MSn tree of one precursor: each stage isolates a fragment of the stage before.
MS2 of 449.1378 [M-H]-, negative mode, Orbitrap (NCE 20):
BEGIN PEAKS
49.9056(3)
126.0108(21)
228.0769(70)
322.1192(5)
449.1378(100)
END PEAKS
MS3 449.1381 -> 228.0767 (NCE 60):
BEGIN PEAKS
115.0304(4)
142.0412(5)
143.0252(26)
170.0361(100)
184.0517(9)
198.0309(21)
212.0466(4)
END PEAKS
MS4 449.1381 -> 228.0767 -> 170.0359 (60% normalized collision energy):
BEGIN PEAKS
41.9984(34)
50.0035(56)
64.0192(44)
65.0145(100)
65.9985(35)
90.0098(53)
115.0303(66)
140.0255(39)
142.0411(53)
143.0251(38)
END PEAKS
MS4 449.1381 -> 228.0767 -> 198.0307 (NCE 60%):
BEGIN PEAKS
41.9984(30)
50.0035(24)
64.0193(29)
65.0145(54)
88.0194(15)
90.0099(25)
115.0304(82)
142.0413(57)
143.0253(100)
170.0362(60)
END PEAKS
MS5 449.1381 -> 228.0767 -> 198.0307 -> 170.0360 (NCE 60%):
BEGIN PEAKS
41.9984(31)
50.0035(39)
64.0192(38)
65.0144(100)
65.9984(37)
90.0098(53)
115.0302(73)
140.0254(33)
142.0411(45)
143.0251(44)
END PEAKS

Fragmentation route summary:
C24H22ClN4O3- -(C12H12ClNO)-> C12H10N3O2- -(C3H6O)-> C9H4N3O-
C24H22ClN4O3- -(C12H12ClNO)-> C12H10N3O2- -(C2H6)-> C10H4N3O2- -(CO)-> C9H4N3O-
Composition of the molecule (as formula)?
C24H23ClN4O3
Assigned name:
N-(3-CHLOROPHENYL)-1-(3-CYANO-6,7-DIMETHOXYQUINOLIN-4-YL)PIPERIDINE-4-CARBOXAMIDE
Best-matching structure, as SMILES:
COc1cc2ncc(C#N)c(N3CCC(C(=O)Nc4cccc(Cl)c4)CC3)c2cc1OC
